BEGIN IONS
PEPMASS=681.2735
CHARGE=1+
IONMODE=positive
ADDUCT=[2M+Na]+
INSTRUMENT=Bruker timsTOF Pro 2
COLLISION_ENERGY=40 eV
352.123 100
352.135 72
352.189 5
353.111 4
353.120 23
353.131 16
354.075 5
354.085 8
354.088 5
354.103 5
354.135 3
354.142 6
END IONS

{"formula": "C14H23N3O4S"}
